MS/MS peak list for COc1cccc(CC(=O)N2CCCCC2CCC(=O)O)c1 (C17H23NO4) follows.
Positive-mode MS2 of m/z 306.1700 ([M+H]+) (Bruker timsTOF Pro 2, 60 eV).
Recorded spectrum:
High (over 30%): 91.0554 [C7H7+], 121.0657 [C8H9O+], 140.1079 [C8H14NO+]
Mid (5 to 30%): 77.0399 [C6H5+], 78.0473 [C6H6+], 81.0716 [C6H9+], 84.0459 [C4H6NO+], 96.0817 [C6H10N+], 122.0978 [C8H12N+], 138.0924 [C8H12NO+]
Low (up to 5%): 79.0554 [C6H7+], 94.0678 [C6H8N+], 95.0861 [C7H11+], 106.0426 [C7H6O+]
Ion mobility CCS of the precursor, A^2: 171.7
